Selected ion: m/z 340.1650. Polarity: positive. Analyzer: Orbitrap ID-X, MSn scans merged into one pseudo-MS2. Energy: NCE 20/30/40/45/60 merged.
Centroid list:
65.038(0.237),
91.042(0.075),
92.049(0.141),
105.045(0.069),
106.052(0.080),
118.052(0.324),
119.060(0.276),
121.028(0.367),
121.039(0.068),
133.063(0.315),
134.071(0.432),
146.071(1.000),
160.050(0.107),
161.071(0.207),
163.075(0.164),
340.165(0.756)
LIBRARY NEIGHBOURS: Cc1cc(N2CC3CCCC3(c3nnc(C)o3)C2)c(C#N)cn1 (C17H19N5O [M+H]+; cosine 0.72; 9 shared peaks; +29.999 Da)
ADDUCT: [M+H]+
CANDIDATE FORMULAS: C19H21N3O3 (-1.7 ppm), C14H21F4N3O2 (+2.2 ppm), C19H24ClF2N (+3.5 ppm), C12H21N9OS (-3.7 ppm); 23 CHNOPSFCl formulas within 5 ppm
FORMULA: C19H21N3O3
SMILES: CCCCOc1cccc(OCC(=O)Nc2nc3ccccc3[nH]2)c1
